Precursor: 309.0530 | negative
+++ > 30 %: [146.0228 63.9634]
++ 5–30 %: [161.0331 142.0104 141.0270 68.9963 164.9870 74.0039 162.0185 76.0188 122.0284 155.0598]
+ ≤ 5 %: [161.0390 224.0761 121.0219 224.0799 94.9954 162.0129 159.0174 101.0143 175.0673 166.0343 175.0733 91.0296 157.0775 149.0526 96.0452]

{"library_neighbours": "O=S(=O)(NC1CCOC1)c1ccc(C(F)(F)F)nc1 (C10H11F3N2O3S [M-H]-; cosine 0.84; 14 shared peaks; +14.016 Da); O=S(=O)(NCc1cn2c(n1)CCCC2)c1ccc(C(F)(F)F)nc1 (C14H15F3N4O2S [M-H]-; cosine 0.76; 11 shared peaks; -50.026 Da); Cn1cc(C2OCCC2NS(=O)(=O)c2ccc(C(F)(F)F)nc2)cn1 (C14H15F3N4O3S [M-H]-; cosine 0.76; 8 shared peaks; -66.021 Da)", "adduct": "[M-H]-", "candidate_formulas": "C13H17ClF2O2S (-1.0 ppm), C11H13F3N2O3S (+1.2 ppm), C13H14ClF3O3 (+6.2 ppm), C9H13ClF2N6S (+7.7 ppm), C12H12FN4O3P (-9.1 ppm); 80 CHNOPSFCl formulas within 10 ppm", "formula": "C11H13F3N2O3S", "fragments": "164.9870 C5H2F3NS-, 146.0228 C6H3F3N-, 122.0284 C3H8NO2S-, 76.0188 C5H2N-, 74.0039 C5N-, 68.9963 CF3-, 63.9634 O2S-", "rdbe": "5", "groups": "sulfonamide; pyridine; trifluoromethyl", "smiles": "S(=O)(=O)(NC1CCCOC1)c1ccc(C(F)(F)F)nc1", "instrument": "Bruker timsTOF Pro 2", "collision_energy": "60 eV", "ccs": "162.4"}
